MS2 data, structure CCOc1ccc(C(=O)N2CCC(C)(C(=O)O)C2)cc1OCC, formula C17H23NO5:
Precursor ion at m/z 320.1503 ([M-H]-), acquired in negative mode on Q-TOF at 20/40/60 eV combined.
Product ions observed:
320.1500 100
276.1602 76
192.0664 24
163.0271 19
208.0975 8
136.0532 8
164.0349 7
108.0213 6
107.0131 5
165.0927 5
290.1399 2
Ion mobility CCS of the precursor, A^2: 191.6
